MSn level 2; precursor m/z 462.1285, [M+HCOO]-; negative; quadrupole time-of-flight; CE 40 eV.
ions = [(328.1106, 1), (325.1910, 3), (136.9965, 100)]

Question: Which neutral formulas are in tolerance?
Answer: C21H18F3N3O3 (+0.6 ppm), C12H24ClF4N3O6 (+3.2 ppm), C15H21ClFN7O4 (-5.9 ppm); 178 CHNOPSFCl formulas within 10 ppm
Question: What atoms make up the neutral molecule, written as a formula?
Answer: C21H18F3N3O3
Question: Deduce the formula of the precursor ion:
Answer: C22H19F3N3O5-
Question: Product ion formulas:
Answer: 136.9965 C3F3N2O-
Question: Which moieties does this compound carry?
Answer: amide, methoxy, benzene ring, trifluoromethyl
Question: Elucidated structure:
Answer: COc1ccccc1C1(CNC(=O)c2cccc(-c3noc(C(F)(F)F)n3)c2)CC1
